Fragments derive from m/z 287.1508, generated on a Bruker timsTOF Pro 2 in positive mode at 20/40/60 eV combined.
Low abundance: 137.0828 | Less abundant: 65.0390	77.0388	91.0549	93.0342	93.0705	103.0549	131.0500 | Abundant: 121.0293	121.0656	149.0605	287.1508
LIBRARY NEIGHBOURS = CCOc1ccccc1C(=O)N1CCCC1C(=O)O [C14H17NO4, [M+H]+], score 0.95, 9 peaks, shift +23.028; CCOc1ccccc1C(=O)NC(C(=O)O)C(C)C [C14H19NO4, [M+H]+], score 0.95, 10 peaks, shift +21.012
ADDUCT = [M+H]+
CANDIDATE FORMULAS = C15H18N4O2 (+1.9 ppm), C10H19ClN8 (+4.9 ppm), C10H24FN2O4P (-7.9 ppm), C8H23FN6S2 (+8.9 ppm), C9H23ClN4O4 (+9.6 ppm); 23 CHNOPSFCl formulas within 10 ppm
FORMULA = C15H18N4O2
FRAGMENTS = 149.0605 C9H9O2+, 131.0500 C9H7O+, 121.0656 C8H9O+, 121.0293 C7H5O2+, 93.0342 C6H5O+
DIAGNOSTIC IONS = 77.0388 = phenyl
SMILES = CCOc1ccccc1C(=O)NCc1nnc2n1CCC2
